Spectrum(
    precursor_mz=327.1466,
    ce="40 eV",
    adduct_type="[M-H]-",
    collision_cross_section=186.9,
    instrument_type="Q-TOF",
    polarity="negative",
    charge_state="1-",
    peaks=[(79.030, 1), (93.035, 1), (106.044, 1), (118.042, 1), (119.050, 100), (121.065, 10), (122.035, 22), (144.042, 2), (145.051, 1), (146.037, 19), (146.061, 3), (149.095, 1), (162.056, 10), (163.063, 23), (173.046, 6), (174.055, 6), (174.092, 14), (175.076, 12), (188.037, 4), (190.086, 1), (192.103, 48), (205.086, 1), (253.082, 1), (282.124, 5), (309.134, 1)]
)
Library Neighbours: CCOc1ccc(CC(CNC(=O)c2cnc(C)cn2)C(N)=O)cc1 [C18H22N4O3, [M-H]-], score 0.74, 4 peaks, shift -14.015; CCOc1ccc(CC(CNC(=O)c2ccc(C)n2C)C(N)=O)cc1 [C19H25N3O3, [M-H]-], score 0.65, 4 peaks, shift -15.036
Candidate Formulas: C17H20N4O3 (+1.0 ppm), C14H21FN4O4 (-2.5 ppm), C12H26FN2O5P (-7.5 ppm), C11H25ClN4O5 (+7.7 ppm); 45 CHNOPSFCl formulas within 10 ppm
Formula: C17H20N4O3
Smiles: CCOc1ccc(CC(CNC(=O)c2cnccn2)C(N)=O)cc1
Name: 2-[(4-ethoxyphenyl)methyl]-3-[(pyrazin-2-yl)formamido]propanamide
